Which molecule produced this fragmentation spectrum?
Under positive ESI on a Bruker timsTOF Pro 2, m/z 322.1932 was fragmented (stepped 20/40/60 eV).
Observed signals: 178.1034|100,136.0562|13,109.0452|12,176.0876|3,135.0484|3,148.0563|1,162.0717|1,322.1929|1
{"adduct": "[M+H]+", "formula": "C17H24FN3O2", "groups": "amide, methoxy, tertiary amine, aniline nitrogen, benzene ring, pyrrolidine, aryl fluoride", "smiles": "Fc1cccc(N2CCCC2)c1CN1CC(OC)CC1C(N)=O"}
